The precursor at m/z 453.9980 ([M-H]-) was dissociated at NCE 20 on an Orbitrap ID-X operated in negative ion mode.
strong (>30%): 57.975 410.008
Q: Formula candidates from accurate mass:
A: C22H14ClNO4S2 (0.0 ppm), C12H12ClF2N7O4S2 (+0.9 ppm), C10H20Cl2F4N3O2PS2 (+1.1 ppm), C12H10Cl2F3N9OS (-1.2 ppm), C11H14Cl2F3N5O5S (+1.8 ppm); 172 CHNOPSFCl formulas within 5 ppm
Q: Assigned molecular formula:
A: C22H14ClNO4S2
Q: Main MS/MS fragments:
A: 410.008 C21H13ClNO2S2-, 57.975 CNS-
Q: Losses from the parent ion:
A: CO2 (carbon dioxide) to 410.008
Q: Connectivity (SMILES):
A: O=C(O)c1cc(-c2ccc(C=C3SC(=S)N(Cc4ccccc4)C3=O)o2)ccc1Cl
Q: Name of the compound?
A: 4E2RCat
